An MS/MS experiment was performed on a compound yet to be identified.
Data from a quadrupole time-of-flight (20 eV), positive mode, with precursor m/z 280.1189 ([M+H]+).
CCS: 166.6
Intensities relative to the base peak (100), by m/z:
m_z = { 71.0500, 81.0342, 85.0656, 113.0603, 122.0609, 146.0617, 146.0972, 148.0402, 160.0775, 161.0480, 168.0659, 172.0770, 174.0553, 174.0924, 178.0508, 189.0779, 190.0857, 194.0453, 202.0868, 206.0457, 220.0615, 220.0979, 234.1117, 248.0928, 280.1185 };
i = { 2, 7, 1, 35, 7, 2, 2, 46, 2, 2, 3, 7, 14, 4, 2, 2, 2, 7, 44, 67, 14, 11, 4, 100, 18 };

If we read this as [M+H]+, the neutral should be 280.1189 - 1.0073 = 279.1116 Da.
A 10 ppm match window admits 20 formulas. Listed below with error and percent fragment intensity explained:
C7H14F5N5O -0.8 ppm, 48%
C14H17NO5 +3.4 ppm, 97%
C12H19F2NO2S +4.2 ppm, 67%
C9H18ClN5O3 +6.5 ppm, 85%
C8H18N5O4P +7.1 ppm, 88%
Note: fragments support C14H17NO5 best. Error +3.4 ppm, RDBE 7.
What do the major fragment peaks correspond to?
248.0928 C13H14NO4+, loss of methanol (CH4O)
206.0457 C10H8NO4+, loss of C4H10O
202.0868 C12H12NO2+, loss of C2H6O3
148.0402 C8H6NO2+, loss of C6H12O3
113.0603 C6H9O2+, loss of C8H9NO3
Structural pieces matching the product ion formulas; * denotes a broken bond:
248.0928 *C1CC(C(=O)Nc2cccc(OCC(=O)O)c2)C1
206.0457 *C(*)C(=O)Nc1cccc(OCC(=O)O)c1
202.0868 *c1cccc(NC(=O)C2CC(OC)C2)c1
113.0603 *C(=O)C1CC(OC)C1
Taken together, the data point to 2-[3-(3-methoxycyclobutaneamido)phenoxy]acetic acid (C14H17NO5; O=C(O)COc1cccc(NC(=O)C2CC(OC)C2)c1).
